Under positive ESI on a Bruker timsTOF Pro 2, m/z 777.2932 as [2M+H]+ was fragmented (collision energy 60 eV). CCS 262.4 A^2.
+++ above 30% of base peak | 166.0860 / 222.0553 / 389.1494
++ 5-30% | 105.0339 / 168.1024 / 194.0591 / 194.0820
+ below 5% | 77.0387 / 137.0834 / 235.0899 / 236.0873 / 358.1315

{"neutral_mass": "388.1423", "formula": "C23H20N2O4", "fragments": "389.1494 C23H21N2O4+; 222.0553 C14H8NO2+; 166.0860 C9H12NO2+", "name": "N-(3,4-dimethoxyphenyl)-N-methyl-3-phenyl-2,1-benzoxazole-5-carboxamide", "smiles": "c1cccc(-c2onc3ccc(C(=O)N(C)c4ccc(OC)c(OC)c4)cc23)c1"}
